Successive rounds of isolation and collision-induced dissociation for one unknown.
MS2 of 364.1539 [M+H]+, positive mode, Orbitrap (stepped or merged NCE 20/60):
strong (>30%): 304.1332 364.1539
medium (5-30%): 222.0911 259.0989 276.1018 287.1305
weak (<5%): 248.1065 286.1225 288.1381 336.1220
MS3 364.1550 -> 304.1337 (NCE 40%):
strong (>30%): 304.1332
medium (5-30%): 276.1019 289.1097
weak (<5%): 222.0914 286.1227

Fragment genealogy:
C22H22NO4+ -(C2H4O2)-> C20H18NO2+
{"formula": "C22H21NO4", "name": "methyl 2-(4-(chroman-6-yl)-2-methylquinolin-3-yl)-2-hydroxyacetate", "smiles": "OC(C(=O)OC)c1c(C)nc2ccccc2c1-c1ccc2c(c1)CCCO2"}
